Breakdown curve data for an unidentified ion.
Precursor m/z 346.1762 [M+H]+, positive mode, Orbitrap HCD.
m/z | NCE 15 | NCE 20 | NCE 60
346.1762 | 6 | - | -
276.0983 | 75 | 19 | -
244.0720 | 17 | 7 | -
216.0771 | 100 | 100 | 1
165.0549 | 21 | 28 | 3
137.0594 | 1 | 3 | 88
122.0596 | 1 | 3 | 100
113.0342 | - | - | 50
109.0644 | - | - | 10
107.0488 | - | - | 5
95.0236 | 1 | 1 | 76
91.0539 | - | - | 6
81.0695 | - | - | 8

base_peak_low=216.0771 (C11H10N3O2+); base_peak_high=122.0596 (C7H8NO+)
{"formula": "C18H23N3O4", "smiles": "CCC(CC)n1nccc1C(=O)NC(C(=O)OC)c1cccc(O)c1"}
